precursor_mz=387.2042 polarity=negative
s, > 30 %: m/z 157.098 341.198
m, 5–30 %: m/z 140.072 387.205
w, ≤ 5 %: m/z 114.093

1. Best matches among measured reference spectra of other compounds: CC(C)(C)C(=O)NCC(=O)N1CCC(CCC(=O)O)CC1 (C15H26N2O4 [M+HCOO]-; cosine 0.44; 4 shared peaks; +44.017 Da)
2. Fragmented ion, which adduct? [M+HCOO]-
3. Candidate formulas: C10H28FN8O2P (+0.9 ppm), C19H26N4O2 (+1.2 ppm), C11H30N6O4S (+3.1 ppm), C13H28F2N4O4 (-5.4 ppm); 33 CHNOPSFCl formulas within 10 ppm
4. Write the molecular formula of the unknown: C19H26N4O2
5. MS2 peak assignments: 341.198 C19H25N4O2-; 157.098 C7H13N2O2-; 140.072 C7H10NO2-; 114.093 C6H12NO-
6. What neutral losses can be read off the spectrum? CH2O2 (formic acid from the adduct) to 341.198
7. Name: 3-[1-(hydroxymethyl)cyclopentyl]-1-[2-(1-methyl-1H-imidazol-2-yl)-1-phenylethyl]urea
8. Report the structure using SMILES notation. c1(CC(NC(=O)NC2(CO)CCCC2)c2ccccc2)nccn1C
9. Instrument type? Bruker timsTOF Pro 2
10. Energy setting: 20/40/60 eV combined
11. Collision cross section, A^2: 193.7
